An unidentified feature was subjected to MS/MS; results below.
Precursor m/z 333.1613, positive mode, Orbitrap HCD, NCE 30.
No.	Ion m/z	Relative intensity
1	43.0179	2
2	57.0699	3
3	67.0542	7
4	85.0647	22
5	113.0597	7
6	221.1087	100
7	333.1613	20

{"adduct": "[M+H]+", "formula": "C18H21FN2O3", "smiles": "O=C(C1CCCOC1)N1CCC(c2noc3cc(F)ccc23)CC1"}
